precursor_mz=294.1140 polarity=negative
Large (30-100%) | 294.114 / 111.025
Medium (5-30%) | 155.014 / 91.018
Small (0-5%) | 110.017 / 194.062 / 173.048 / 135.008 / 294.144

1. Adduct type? [M-H]-
2. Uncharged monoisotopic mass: 295.1220
3. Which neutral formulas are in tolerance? C11H17N7OS (-0.9 ppm), C13H20F3NOS (-1.7 ppm), C10H18F5NO3 (+2.0 ppm), C15H18FNO4 (-2.4 ppm); 16 CHNOPSFCl formulas within 5 ppm
4. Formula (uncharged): C15H18FNO4
5. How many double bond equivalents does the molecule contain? 7
6. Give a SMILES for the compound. CC1CN(C(=O)c2c(O)cccc2F)CC2(CCOC2)O1
7. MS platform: Orbitrap ID-X
8. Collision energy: merged NCE 20/45/60
